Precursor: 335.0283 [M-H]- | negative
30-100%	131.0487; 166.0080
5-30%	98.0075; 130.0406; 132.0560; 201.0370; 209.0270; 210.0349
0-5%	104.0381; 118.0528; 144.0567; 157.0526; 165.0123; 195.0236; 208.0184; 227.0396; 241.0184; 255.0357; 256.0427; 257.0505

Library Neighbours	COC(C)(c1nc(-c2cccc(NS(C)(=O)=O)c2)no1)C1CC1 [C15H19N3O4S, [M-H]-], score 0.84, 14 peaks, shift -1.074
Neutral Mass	336.0351
Candidate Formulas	C11H13ClN2O8 (-1.4 ppm), C13H12N4O3S2 (+1.5 ppm), C10H19ClFO5PS (-2.3 ppm); 124 CHNOPSFCl formulas within 10 ppm
Formula	C13H12N4O3S2
Fragments	210.0349 C8H8N3O2S-, 166.0080 C6H4N3OS-, 132.0560 C7H6N3-, 130.0406 C7H4N3-, 98.0075 C4H4NS-
Groups	aniline nitrogen; sulfonamide; benzene ring; thiazole
Smiles	N(c1cccc(-c2noc(-c3scnc3C)n2)c1)S(C)(=O)=O
Instrument	Bruker timsTOF Pro 2
Collision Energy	40 eV
Ccs	181.7
